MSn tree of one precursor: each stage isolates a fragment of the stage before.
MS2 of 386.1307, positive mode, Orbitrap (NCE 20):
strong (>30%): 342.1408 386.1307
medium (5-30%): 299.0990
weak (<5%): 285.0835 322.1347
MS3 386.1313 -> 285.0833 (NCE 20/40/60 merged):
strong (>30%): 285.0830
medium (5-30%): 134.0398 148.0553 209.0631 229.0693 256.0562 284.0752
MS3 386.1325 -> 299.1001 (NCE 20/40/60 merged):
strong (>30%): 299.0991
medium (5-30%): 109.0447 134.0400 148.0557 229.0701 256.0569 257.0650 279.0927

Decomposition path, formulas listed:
C20H18F2N3O3+ -(C4H7NO2)-> C16H11F2N2O+
C20H18F2N3O3+ -(C3H5NO2)-> C17H13F2N2O+
Q: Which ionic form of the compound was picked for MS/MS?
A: [M+H]+
Q: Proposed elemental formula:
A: C20H17F2N3O3
Q: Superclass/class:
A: Organoheterocyclic compounds > Quinolines and derivatives > Phenylquinolines
Q: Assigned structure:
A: O=C(O)c1cn(-c2ccc(F)cc2)c2cc(N3CCNCC3)c(F)cc2c1=O
Q: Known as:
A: Sarafloxacin
